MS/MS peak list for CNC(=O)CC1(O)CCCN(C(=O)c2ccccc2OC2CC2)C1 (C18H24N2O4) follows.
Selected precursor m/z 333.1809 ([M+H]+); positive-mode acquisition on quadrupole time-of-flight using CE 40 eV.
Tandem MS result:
[77.039]=9 = C6H5+
[79.054]=5 = C6H7+
[91.054]=17 = C7H7+
[96.081]=20 = C6H10N+
[103.054]=4 = C8H7+
[105.034]=12 = C7H5O+
[105.070]=44 = C8H9+
[115.055]=63 = C9H7+
[117.070]=23 = C9H9+
[126.092]=7 = C7H12NO+
[133.029]=100 = C8H5O2+
[133.065]=49 = C9H9O+
[136.113]=4
[138.092]=5 = C8H12NO+
[140.107]=4 = C8H14NO+
[143.050]=18 = C10H7O+
[155.119]=5 = C8H15N2O+
[161.060]=22 = C10H9O2+
[164.108]=6 = C10H14NO+
[195.150]=5
